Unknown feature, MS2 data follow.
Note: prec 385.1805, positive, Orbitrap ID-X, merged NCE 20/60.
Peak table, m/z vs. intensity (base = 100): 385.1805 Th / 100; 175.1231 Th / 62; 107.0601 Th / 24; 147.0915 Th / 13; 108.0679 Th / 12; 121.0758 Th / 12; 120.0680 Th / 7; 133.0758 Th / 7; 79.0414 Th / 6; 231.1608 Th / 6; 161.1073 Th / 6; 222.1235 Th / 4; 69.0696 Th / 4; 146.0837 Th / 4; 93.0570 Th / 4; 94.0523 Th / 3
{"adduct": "[M+H]+", "precursor_ion": "C19H25N6OS+", "formula": "C19H24N6OS", "groups": "aniline nitrogen; pyridine; piperidine; pyrimidine", "smiles": "CCc1cc(=O)n2nc(N(C)CC3CCN(c4ccncc4)CC3)sc2n1"}
